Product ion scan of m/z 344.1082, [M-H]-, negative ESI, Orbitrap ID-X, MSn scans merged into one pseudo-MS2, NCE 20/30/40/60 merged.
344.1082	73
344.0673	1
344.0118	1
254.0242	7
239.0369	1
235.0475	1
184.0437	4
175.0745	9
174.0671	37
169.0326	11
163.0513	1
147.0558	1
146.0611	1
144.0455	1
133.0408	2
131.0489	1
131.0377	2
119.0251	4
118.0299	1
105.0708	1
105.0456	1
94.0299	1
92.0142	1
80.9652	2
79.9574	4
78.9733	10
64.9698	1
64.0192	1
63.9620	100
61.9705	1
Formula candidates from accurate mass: C14H20FN3O4S (-1.1 ppm), C15H13F2N7O (+1.5 ppm), C17H19N3O3S (+2.2 ppm), C15H21FNO5P (+3.9 ppm); 34 CHNOPSFCl formulas within 5 ppm. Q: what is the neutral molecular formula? C17H19N3O3S. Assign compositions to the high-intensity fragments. 174.0671 C9H8N3O-, 169.0326 C8H9O2S-, 63.9620 O2S-. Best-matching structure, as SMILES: Cc1cccc(CS(=O)(=O)NCc2ccc(-c3ccnn3C)o2)c1.
